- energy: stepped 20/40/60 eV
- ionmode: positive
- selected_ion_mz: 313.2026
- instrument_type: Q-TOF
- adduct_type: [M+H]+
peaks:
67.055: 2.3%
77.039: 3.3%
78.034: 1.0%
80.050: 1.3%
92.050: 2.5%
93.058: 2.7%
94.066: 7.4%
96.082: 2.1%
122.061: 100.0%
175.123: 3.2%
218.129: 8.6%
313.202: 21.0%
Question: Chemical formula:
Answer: C18H24N4O
Question: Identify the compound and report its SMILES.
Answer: Cc1ccn(C)c1C(=O)NC1CCN(Cc2ccncc2)CC1
